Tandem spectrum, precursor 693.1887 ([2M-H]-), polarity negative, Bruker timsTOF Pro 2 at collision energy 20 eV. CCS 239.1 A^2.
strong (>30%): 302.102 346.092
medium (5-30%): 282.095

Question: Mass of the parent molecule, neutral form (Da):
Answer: 347.0981
Question: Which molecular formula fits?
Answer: C15H16F3NO5
Question: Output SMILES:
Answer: COc1cccc(OCC(=O)N2CCC(C(=O)O)(C(F)(F)F)C2)c1
